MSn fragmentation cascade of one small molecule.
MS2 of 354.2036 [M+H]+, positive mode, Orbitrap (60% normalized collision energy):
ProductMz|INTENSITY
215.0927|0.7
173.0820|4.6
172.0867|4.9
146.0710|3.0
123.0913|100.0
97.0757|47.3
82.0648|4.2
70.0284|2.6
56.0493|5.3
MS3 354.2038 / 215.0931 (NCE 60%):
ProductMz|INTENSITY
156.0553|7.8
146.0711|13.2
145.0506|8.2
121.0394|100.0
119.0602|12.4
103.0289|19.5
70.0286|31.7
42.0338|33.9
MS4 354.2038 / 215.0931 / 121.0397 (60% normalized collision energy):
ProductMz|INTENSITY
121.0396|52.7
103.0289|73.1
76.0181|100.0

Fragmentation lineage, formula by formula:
C18H24N7O+, minus C7H13N3 gives C11H11N4O+
formula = C18H23N7O
smiles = Cc1c(C(C)NC(=O)N2CCN(c3ccc(C#N)cn3)CC2)cnn1C
name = 4-(5-cyanopyridin-2-yl)-N-[1-(1,5-dimethyl-1H-pyrazol-4-yl)ethyl]piperazine-1-carboxamide
